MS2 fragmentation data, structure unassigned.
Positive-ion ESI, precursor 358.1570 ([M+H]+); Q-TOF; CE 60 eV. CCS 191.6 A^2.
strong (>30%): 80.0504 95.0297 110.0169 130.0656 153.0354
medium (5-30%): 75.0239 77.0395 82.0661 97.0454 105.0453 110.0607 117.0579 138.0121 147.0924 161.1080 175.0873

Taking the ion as [M+H]+, the neutral mass is 358.1570 - 1.0073 = 357.1497 Da.
Of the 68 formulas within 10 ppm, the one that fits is C19H20FN3O3 (+2.4 ppm, RDBE 11).
Interpreting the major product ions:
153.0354 C8H6FO2+, loss of C11H15N3O
130.0656 C9H8N+, loss of C10H13FN2O3
117.0579 C8H7N+, loss of C11H14FN2O3
97.0454 C6H6F+, loss of C13H15N3O3
95.0297 C6H4F+, loss of C13H17N3O3
82.0661 C5H8N+, loss of C14H13FN2O3
Cleaved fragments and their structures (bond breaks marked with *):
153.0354 *C(=O)c1cc(F)ccc1OC
97.0454 *c1ccc(F)cc1*
95.0297 *c1ccc(F)cc1*
Answer: C19H20FN3O3, COc1ccc(F)cc1C(=O)NCC1CC(=O)N(C)C1c1ccncc1
